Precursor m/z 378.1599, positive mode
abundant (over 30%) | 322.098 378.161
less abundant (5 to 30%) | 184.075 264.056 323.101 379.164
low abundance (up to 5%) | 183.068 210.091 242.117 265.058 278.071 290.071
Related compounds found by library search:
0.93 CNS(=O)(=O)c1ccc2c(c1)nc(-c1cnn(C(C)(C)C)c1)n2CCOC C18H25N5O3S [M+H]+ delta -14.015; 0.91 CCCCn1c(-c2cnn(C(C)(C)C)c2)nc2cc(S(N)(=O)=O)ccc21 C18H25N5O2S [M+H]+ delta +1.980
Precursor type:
[M+H]+
Suggest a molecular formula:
C17H23N5O3S
What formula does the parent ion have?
C17H24N5O3S+
What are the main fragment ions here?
322.098 C13H16N5O3S+, 264.056 C10H10N5O2S+
Structural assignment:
COCCn1c(-c2cnn(C(C)(C)C)c2)nc2cc(S(N)(=O)=O)ccc21
MS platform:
Bruker timsTOF Pro 2
Energy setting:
stepped 20/40/60 eV
Collision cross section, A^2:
197.1
